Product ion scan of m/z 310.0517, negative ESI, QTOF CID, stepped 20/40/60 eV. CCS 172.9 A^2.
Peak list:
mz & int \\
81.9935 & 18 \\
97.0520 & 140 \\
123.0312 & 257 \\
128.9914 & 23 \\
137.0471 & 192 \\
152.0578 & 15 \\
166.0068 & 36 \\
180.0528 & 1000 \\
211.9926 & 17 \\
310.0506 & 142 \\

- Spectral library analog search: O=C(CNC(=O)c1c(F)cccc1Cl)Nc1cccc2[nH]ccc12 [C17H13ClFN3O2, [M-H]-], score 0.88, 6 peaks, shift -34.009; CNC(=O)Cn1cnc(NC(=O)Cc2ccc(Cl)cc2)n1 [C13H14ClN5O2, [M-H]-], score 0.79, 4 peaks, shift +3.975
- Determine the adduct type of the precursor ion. [M-H]-
- What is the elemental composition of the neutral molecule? C12H11ClFN5O2
- Fragment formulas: 180.0528 C6H6N5O2-; 137.0471 C5H5N4O-; 123.0312 C4H3N4O-
- What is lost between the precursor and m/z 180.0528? C6H4ClF
- SMILES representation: N(CC(=O)Nc1n[nH]c(C)n1)C(=O)c1c(F)cccc1Cl
